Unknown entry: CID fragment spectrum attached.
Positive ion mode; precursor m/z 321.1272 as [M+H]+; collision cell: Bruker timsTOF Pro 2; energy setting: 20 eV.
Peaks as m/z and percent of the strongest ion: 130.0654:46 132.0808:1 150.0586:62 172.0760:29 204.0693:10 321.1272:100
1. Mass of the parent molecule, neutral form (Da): 320.1195
2. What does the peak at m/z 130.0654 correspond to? C9H8N+
3. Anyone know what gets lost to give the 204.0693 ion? C8H7N
4. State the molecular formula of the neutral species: C16H20N2O3S
5. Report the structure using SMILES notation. CS(=O)(=O)C1CCN(C(=O)CCn2ccc3ccccc32)C1
